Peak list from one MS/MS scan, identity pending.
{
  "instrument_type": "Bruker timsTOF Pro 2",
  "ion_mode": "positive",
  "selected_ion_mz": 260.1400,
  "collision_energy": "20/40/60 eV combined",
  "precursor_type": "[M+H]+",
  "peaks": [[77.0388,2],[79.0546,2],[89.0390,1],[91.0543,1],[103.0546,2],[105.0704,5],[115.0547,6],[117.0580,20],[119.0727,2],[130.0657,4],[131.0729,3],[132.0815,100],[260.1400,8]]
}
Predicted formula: C14H17N3O2. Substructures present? amide, lactam, aniline nitrogen, benzene ring, piperazine. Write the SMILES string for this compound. O=C1CN(C(=O)CN2CCc3ccccc32)CCN1. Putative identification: 4-[2-(2,3-dihydro-1H-indol-1-yl)acetyl]piperazin-2-one.
